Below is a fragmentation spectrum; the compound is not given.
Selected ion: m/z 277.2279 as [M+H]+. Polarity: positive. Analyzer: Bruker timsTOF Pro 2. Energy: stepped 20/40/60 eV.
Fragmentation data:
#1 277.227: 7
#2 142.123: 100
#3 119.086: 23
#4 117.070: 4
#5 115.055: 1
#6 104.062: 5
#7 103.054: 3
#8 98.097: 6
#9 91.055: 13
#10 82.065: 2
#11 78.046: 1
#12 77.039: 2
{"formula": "C17H28N2O", "smiles": "CCc1ccc(CNCC2CCN(CCO)CC2)cc1"}
